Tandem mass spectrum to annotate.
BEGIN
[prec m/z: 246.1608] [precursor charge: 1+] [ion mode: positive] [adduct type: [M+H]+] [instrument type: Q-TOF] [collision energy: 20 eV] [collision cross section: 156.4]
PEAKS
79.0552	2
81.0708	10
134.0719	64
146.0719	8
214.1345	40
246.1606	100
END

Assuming [M+H]+, subtracting the adduct gives 246.1608 - 1.0073 = 245.1535 Da for the neutral.
Neutral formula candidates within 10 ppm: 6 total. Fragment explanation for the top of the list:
C11H20FN3O2 -1.8 ppm, 100%
C14H19N3O +2.9 ppm, 100%
C12H24NO2P -3.8 ppm, 100%
C13H24ClNO -4.6 ppm, 98%
Candidate C14H19N3O preferred (+2.9 ppm, RDBE 7); candidates such as C11H20FN3O2 achieve the same coverage only with more heteroatom kinds.
Fragments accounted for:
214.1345 C13H16N3+, loss of methanol (CH4O)
146.0719 C8H8N3+, loss of C6H12O
134.0719 C7H8N3+, loss of C7H12O
81.0708 C6H9+, loss of C8H11N3O
Our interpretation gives N-{[1-(2-methoxyethyl)cyclopropyl]methyl}-1H-1,3-benzodiazol-2-amine (C14H19N3O): COCCC1(CNc2nc3ccccc3[nH]2)CC1
Isomers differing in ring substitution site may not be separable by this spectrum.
